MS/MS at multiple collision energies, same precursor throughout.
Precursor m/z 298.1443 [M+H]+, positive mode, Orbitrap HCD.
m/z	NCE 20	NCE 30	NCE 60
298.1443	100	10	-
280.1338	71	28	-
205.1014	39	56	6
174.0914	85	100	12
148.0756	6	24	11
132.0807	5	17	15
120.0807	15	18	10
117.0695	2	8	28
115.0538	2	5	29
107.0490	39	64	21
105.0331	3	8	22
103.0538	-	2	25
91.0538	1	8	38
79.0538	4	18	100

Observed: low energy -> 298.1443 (C18H20NO3+) base peak; high energy -> 79.0538 (C6H7+) base peak.
Fragmentation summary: 280.1338 C18H18NO2+, 205.1014 C16H13+, 174.0914 C11H12NO+, 148.0756 C9H10NO+, 132.0807 C9H10N+, 120.0807 C8H10N+, 117.0695 C9H9+, 115.0538 C9H7+
MolecularFormula: C18H19NO3
What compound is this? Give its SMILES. c1(C2C(O)C(=O)N(C)C2C(O)c2ccccc2)ccccc1
Any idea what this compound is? L-Clausenamide
Natural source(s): Clausena lansium, Clausena dunniana, among others
